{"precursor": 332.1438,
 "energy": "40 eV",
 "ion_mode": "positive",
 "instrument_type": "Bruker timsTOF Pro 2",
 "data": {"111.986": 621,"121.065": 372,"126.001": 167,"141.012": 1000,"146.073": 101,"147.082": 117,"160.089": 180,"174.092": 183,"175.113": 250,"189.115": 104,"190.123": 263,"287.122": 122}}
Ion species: [M+H]+. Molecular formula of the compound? C17H21N3O2S. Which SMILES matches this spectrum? COc1ccc(C2CC(C)N(C(=O)c3csc(CN)n3)C2)cc1.
